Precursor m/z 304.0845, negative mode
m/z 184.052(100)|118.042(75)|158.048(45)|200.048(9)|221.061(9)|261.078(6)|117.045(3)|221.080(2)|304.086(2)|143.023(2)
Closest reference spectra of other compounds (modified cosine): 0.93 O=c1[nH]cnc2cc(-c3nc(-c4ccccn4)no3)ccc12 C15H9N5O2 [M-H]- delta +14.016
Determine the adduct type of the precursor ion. [M-H]-
Neutral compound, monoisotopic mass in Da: 305.0913
Which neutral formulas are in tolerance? C16H11N5O2 (+1.6 ppm), C7H18Cl2FN7O (-5.3 ppm), C10H13F2N5O4 (-5.8 ppm), C13H17F2NO3S (+6.7 ppm), C12H17ClFN3O3 (-8.1 ppm); 46 CHNOPSFCl formulas within 10 ppm
Formula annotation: C16H11N5O2
Major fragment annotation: 118.042 C6H4N3-
From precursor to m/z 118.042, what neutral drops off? C10H6N2O2
What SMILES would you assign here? n1c(-c2ccccn2)noc1-c1ccc2c(=O)[nH]c(C)nc2c1
Best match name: 2-methyl-7-[3-(pyridin-2-yl)-1,2,4-oxadiazol-5-yl]-3,4-dihydroquinazolin-4-one
Instrument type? Bruker timsTOF Pro 2
Energy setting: 40 eV
CCS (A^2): 175.2
